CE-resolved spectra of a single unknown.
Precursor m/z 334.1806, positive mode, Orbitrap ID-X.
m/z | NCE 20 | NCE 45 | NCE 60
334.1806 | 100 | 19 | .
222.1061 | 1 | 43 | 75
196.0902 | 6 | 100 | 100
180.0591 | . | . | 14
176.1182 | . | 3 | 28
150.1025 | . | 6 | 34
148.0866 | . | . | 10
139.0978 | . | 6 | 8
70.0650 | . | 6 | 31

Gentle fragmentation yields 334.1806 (C15H24N7S+) as the main ion, while stronger fragmentation makes 196.0902 (C9H14N3S+) the main ion.
What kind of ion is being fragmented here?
[M+H]+
Annotate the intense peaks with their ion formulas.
222.1061 C11H16N3S+, 196.0902 C9H14N3S+, 180.0591 C8H10N3S+, 176.1182 C10H14N3+, 150.1025 C8H12N3+, 148.0866 C8H10N3+, 70.0650 C4H8N+
Provide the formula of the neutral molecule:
C15H23N7S
Identify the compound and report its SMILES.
CCc1cc(N2CCN(CCn3nccn3)CC2)nc(SC)n1
